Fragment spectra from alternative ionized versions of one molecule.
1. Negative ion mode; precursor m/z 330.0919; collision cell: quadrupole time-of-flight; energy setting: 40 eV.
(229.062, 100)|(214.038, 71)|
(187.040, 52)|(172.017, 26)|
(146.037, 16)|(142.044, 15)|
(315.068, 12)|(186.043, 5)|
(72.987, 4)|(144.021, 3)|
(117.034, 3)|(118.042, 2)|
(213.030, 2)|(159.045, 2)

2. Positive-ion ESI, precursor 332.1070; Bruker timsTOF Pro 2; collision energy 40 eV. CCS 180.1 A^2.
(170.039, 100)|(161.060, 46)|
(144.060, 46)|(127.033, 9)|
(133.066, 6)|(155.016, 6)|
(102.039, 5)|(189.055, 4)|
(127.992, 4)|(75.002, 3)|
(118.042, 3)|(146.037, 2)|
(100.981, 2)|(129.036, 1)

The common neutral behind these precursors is 331.0992 from 330.0919 as [M-H]-; 331.0997 from 332.1070 as [M+H]+.
- Identify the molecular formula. C16H17N3O3S
- Determine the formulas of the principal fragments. from the [M+H]+ precursor, 170.039 C6H8N3OS+; 161.060 C10H9O2+; 144.060 C5H10N3S+; 133.066 C9H9O+; 127.033 C5H7N2S+
- Proposed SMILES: COc1ccc2occ(CC(=O)Nc3nnc(C(C)C)s3)c2c1
